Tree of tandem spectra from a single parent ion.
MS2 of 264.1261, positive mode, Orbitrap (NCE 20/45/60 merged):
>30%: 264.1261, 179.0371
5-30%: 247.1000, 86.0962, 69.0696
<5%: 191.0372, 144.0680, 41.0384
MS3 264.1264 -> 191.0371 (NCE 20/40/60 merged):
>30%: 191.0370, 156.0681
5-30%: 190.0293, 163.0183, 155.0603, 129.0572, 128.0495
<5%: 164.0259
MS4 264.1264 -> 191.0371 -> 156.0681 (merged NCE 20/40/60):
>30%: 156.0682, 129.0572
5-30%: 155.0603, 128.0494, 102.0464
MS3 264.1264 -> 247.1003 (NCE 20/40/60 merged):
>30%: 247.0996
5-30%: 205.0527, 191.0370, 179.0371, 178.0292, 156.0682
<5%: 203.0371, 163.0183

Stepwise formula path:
C14H19ClN3+ -(C4H11N)-> C10H8ClN2+ -(Cl)-> C10H8N2+
C14H19ClN3+ -(H3N)-> C14H16ClN2+
adduct	[M+H]+
formula	C14H18ClN3
smiles	CC(CCCN)Nc1ccnc2cc(Cl)ccc12
name	Didesethyl Chloroquine
